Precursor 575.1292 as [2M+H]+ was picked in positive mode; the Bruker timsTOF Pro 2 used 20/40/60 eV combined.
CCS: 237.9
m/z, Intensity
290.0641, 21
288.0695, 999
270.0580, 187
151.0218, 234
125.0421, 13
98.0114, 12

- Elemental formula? C15H13NO3S
- Assigned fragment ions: 288.0695 C15H14NO3S+; 270.0580 C15H12NO2S+; 151.0218 C8H7OS+
- Molecular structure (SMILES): O=C(O)c1cccc(NC(=O)c2cc3c(s2)CCC3)c1
- Substance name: 3-{4H,5H,6H-cyclopenta[b]thiophene-2-amido}benzoic acid
